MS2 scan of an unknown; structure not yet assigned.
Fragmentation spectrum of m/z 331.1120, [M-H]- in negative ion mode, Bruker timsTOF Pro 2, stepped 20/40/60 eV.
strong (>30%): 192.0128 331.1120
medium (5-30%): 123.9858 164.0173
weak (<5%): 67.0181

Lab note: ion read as [M-H]-, so M = 331.1120 + 1.0073 = 332.1193 Da.
There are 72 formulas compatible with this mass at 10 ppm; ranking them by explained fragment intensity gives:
C17H20N2O3S -0.6 ppm, 100%
C11H19F3N2O6 -0.7 ppm, 100%
C12H21ClN6OS +2.0 ppm, 100%
C10H20N8OS2 -2.6 ppm, 100%
C14H18F2N2O5 +2.7 ppm, 100%
Spectrum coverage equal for C17H20N2O3S and C11H19F3N2O6. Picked C17H20N2O3S, -0.6 ppm, RDBE 9.
Which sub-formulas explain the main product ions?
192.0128 C9H6NO2S-, loss of C8H13NO
164.0173 C8H6NOS-, loss of C9H13NO2
123.9858 C5H2NOS-, loss of C12H17NO2
Assigned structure CC1CCC(NC(=O)c2sccc2NC(=O)c2ccoc2)CC1; molecular formula C17H20N2O3S.
